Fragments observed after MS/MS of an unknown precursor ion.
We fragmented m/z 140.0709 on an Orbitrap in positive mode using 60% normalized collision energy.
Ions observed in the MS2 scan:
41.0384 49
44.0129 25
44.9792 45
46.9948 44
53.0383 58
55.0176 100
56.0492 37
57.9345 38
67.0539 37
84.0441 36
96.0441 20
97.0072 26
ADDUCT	[M+H-H2O]+
NEUTRAL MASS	157.0739
PRECURSOR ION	C7H10NO2+
FRAGMENTS	96.0441 C5H6NO+, 84.0441 C4H6NO+, 67.0539 C5H7+, 56.0492 C3H6N+, 55.0176 C3H3O+, 53.0383 C4H5+, 44.0129 CH2NO+, 41.0384 C3H5+
FORMULA	C7H11NO3
RDBE	3
CLASS	Organoheterocyclic compounds > Pyrrolidines
GROUPS	carboxylic acid, lactam
SMILES	N1C(=O)CCC1CCC(=O)O
NAME	3-(5-oxopyrrolidin-2-yl)propanoic acid
